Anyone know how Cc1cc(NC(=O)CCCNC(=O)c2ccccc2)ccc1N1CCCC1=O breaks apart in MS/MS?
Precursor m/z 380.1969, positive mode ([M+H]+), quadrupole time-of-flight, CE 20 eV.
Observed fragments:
│ mass │ Relative intensity │ annotation │
│ 191.119 │ 100 │ C11H15N2O+ │
│ 105.034 │ 73 │ C7H5O+ │
│ 380.197 │ 23 │ C22H26N3O3+ │
│ 190.087 │ 22 │ C11H12NO2+ │
│ 258.160 │ 12 │ C15H20N3O+ │
│ 259.151 │ 8 │  │
│ 87.044 │ 2 │  │
Ion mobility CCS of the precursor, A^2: 183.8
